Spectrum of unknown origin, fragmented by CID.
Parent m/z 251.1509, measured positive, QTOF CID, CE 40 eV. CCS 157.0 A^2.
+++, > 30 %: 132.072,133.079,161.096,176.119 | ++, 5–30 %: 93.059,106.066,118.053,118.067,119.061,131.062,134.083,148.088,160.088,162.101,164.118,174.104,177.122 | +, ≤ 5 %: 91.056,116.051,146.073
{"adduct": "[M+H]+", "formula": "C12H18N4O2", "groups": "amide; alcohol; aniline nitrogen; pyrrolidine", "smiles": "n1nc(C2CCCN2C(=O)CO)ccc1N(C)C", "name": "1-{2-[6-(dimethylamino)pyridazin-3-yl]pyrrolidin-1-yl}-2-hydroxyethan-1-one"}
